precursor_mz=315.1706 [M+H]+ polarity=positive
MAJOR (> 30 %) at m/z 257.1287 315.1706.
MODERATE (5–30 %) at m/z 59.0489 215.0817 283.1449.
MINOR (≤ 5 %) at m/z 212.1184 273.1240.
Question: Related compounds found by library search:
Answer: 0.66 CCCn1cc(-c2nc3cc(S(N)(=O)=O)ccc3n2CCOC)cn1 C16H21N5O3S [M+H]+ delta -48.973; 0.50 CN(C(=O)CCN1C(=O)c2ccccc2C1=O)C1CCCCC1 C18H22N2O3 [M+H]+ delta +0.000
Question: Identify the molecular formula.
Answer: C18H22N2O3
Question: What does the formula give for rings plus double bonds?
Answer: 9
Question: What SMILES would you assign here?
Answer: COCCOc1cc(C(=O)Nc2ccccc2C(C)C)ccn1
Question: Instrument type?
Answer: Orbitrap ID-X
Question: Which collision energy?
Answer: NCE 20
